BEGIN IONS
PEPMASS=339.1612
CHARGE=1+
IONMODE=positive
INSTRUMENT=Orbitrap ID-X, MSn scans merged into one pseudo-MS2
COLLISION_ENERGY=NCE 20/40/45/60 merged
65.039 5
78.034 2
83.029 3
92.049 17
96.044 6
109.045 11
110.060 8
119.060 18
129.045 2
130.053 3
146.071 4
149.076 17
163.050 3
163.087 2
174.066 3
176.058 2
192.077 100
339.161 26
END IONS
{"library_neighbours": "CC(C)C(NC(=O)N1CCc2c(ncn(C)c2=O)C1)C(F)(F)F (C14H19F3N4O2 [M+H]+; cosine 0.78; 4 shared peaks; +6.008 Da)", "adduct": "[M+H]+", "neutral_mass": "338.1543", "candidate_formulas": "C19H27FS2 (+0.3 ppm), C15H24F2O6 (-0.5 ppm), C19H19FN4O (-1.1 ppm), C22H18N4 (+2.3 ppm), C14H22N6O2S (+4.2 ppm); 24 CHNOPSFCl formulas within 5 ppm", "formula": "C19H19FN4O", "diagnostic_ions": "109.045 = fluorobenzyl", "smiles": "NCc1ccc2nc(C(=O)N3CCCC3c3ccc(F)cc3)cn2c1", "name": "1-{2-[2-(4-fluorophenyl)pyrrolidine-1-carbonyl]imidazo[1,2-a]pyridin-6-yl}methanamine"}
